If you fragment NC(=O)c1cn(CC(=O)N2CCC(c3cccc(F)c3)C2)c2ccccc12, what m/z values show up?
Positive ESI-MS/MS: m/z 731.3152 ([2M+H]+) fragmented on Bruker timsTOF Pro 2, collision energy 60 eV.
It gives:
  130.0654 100 = C9H8N+
  149.0763 8 = C10H10F+
